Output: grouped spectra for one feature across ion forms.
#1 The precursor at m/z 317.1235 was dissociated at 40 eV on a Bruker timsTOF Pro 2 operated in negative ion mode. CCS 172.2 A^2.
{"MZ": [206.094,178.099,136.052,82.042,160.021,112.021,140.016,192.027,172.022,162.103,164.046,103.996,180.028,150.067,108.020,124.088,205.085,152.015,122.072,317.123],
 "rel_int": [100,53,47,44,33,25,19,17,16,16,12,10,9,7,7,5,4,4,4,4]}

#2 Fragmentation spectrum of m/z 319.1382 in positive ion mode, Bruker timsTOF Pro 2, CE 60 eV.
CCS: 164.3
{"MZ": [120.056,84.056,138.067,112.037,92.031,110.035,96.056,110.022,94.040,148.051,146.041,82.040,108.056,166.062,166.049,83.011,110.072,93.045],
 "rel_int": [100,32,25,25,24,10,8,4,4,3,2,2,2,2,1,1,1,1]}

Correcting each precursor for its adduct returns 318.1308 from 317.1235 as [M-H]-; 318.1309 from 319.1382 as [M+H]+.
Formula: C13H17F3N4O2
Fragments: from the [M-H]- precursor, 206.094 C10H12N3O2-, 192.027 C7H5F3NO2-, 178.099 C9H12N3O-, 160.021 C6H4F2NO2-, 136.052 C6H6N3O-
Smiles: C(=O)(Nc1ccnn1C(C)C)C1CC(=O)N(CC(F)(F)F)C1
